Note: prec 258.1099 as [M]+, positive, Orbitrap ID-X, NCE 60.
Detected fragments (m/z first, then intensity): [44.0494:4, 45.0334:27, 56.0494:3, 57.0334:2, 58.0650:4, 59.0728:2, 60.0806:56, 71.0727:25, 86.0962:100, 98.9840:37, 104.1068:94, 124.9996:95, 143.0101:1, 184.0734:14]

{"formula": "C8H21NO6P+", "np_class": "Fatty acids / Glycerophospholipids", "name": "Choline Alfoscerate", "smiles": "C[N+](C)(C)CCOP(=O)(O)OCC(O)CO"}
